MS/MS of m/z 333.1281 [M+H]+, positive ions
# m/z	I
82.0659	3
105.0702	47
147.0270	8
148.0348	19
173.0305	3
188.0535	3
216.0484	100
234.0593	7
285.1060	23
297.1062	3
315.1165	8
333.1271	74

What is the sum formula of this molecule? C17H20N2O3S
Formula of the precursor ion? C17H21N2O3S+
Identify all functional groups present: amide, alcohol, benzene ring, pyrrolidine, thiazole
Identify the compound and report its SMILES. c1cc(Cc2nc(C(=O)N3CCC(O)(CO)C3)cs2)ccc1C
Instrument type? Bruker timsTOF Pro 2
Which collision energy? stepped 20/40/60 eV
Collision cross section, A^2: 182.9
